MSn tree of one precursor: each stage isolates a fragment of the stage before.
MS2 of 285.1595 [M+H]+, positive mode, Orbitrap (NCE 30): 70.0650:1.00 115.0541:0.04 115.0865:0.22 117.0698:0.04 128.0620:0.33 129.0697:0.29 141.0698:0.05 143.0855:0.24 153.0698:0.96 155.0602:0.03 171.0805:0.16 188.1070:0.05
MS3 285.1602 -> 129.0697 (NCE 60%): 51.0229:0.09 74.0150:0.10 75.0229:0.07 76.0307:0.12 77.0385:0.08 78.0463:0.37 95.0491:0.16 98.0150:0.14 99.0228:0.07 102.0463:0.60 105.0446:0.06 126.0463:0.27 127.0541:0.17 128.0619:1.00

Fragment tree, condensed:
C17H21N2O2+ -(C7H12N2O2)-> C10H9+
1. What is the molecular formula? C17H20N2O2
2. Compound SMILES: N(C(=O)C1CCCN1)C1c2ccccc2CC1OCC#C
